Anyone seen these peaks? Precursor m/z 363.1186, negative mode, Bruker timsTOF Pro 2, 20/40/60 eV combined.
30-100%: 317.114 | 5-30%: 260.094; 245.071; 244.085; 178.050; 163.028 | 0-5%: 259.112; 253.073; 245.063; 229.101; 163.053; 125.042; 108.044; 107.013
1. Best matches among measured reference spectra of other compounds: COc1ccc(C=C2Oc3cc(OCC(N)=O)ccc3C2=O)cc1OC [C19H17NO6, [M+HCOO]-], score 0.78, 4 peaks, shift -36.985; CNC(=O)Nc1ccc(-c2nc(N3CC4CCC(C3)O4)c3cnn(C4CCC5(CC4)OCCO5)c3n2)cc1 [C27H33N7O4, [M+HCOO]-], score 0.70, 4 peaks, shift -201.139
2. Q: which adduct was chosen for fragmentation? [M+HCOO]-
3. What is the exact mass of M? 318.1216
4. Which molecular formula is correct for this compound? C16H18N2O5
5. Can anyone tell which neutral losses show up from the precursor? CH2O2 (formic acid from the adduct) to 317.114
6. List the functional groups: amide; methoxy; benzene ring; furan
7. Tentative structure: C(Cc1ccco1)NC(=O)c1ccc(OCC(N)=O)c(OC)c1
8. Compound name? 4-(carbamoylmethoxy)-N-[2-(furan-2-yl)ethyl]-3-methoxybenzamide
